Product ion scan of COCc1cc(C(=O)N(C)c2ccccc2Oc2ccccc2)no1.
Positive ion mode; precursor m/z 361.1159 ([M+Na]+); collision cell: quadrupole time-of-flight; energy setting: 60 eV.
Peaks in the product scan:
strong (>30%): 77.039 [C6H5+] 91.054 [C7H7+] 183.066 184.048 184.057 211.065 [C13H9NO2+]
medium (5-30%): 93.035 [C6H5O+] 115.053 128.064 139.054 149.057 170.093 186.048 211.061 212.069
